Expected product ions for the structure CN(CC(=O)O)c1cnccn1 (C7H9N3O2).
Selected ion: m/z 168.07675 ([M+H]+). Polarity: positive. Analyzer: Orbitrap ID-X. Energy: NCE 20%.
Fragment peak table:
Product m/z: 81.04449; 83.06010; 95.06014; 109.06335; 122.07114; 124.08683; 168.07692
rel_int: 3; 4; 25; 6; 9; 25; 100
